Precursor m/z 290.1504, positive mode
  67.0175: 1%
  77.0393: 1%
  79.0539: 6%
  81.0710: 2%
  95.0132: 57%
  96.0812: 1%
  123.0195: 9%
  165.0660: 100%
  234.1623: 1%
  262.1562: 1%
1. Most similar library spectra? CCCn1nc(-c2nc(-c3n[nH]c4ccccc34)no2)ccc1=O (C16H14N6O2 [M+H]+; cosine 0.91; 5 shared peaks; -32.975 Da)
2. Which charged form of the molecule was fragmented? [M+H-NH3]+
3. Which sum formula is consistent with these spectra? C15H22N4O3
4. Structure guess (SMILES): CCCn1nc(C(=O)N(C)C2(C(N)=O)CCCC2)ccc1=O
5. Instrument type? Bruker timsTOF Pro 2
6. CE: 40 eV
7. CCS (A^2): 167.2
